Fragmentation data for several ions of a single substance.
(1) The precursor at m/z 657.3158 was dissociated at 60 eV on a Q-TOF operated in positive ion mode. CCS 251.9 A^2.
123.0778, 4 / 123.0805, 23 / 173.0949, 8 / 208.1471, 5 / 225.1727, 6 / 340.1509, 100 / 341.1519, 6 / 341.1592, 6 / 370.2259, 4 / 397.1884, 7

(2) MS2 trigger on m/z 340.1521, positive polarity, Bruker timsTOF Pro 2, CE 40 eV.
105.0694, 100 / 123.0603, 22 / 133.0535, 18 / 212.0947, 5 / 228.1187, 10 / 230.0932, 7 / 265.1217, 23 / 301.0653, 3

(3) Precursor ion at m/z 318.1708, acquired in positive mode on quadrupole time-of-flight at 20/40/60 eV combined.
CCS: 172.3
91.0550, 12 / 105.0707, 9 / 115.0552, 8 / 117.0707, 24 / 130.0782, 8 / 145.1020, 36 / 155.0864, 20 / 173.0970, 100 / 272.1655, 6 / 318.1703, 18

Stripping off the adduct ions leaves 317.1633 from 657.3158 as [2M+Na]+, 317.1629 from 340.1521 as [M+Na]+, 317.1635 from 318.1708 as [M+H]+.
{"formula": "C18H23NO4", "fragments": "from the [2M+Na]+ precursor, 340.1509 C18H23NNaO4+", "smiles": "O1CCN(C(=O)c2cccc3c2CCCCC3)CC1(C)C(=O)O"}
